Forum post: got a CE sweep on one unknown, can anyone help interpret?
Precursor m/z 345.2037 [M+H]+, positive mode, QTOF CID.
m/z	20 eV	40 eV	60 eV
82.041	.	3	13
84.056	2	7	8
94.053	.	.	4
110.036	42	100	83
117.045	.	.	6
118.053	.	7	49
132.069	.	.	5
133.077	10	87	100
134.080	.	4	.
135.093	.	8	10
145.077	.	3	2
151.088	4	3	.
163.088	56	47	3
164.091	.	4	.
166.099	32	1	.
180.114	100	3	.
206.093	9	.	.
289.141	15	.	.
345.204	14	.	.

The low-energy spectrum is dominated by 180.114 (C9H14N3O+), the high-energy spectrum by 133.077 (C8H9N2+).
Peak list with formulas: 289.141 C13H17N6O2+, 180.114 C9H14N3O+, 166.099 C8H12N3O+, 163.088 C9H11N2O+, 133.077 C8H9N2+, 118.053 C7H6N2+, 110.036 C4H4N3O+, 82.041 C3H4N3+
What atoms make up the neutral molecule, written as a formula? C17H24N6O2
Assigned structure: CC(C)(C)n1nccc1NC(=O)NC1(c2ncccn2)CCOCC1
Substance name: 3-(1-tert-butyl-1H-pyrazol-5-yl)-1-[4-(pyrimidin-2-yl)oxan-4-yl]urea
